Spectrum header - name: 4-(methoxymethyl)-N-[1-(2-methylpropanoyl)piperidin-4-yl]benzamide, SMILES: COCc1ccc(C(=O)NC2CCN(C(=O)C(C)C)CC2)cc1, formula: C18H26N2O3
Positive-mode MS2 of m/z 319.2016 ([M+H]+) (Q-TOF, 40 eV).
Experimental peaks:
(84.0805,0.06) [C5H10N+] | (89.0388,0.32) [C7H5+] | (121.0651,0.05) [C8H9O+] | (149.0603,1.00) [C9H9O2+]
